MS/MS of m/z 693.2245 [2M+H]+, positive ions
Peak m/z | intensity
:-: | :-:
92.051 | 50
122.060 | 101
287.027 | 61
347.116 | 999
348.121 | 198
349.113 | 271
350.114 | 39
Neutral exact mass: 346.1084. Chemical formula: C18H19ClN2O3. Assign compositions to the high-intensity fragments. 347.116 C18H20ClN2O3+; 122.060 C7H8NO+; 92.051 C6H6N+. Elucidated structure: COc1cc(C)cnc1C(=O)N1CCC(Oc2ccccc2Cl)C1. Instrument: Bruker timsTOF Pro 2. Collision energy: stepped 20/40/60 eV. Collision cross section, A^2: 239.7.
